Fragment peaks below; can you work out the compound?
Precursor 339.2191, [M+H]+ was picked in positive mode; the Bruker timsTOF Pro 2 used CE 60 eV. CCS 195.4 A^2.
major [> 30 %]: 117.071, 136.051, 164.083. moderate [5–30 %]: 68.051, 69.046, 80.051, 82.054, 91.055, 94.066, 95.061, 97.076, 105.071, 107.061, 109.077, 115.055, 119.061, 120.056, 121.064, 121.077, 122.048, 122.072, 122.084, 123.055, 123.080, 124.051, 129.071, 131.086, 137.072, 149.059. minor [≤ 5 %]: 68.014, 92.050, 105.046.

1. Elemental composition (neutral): C20H26N4O
2. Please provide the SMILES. Cn1cc(NC(=O)NCC2CCc3ccccc3CC2)c(C2CC2)n1
